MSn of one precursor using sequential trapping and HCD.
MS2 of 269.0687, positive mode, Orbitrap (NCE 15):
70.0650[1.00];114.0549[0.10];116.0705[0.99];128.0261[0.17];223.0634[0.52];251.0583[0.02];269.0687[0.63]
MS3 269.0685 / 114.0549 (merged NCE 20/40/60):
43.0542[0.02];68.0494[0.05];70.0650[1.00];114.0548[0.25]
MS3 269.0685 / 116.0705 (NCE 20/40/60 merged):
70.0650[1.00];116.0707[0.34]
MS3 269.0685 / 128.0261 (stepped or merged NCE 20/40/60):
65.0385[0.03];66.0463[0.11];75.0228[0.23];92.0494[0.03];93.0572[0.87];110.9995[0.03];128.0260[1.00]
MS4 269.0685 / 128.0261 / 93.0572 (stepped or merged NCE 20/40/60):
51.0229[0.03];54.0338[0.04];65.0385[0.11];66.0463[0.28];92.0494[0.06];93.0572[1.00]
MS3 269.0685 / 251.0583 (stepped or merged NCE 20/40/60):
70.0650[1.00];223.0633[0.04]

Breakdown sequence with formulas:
C12H14ClN2O3+, minus C7H6ClNO gives C5H8NO2+
C12H14ClN2O3+, minus C7H4ClNO gives C5H10NO2+
C12H14ClN2O3+, minus C6H7NO3 gives C6H7ClN+, minus Cl gives C6H7N+
C12H14ClN2O3+, minus H2O gives C12H12ClN2O2+
adduct: [M+H]+
formula: C12H13ClN2O3
smiles: O=C(O)C1CCCN1C(=O)Nc1cccc(Cl)c1
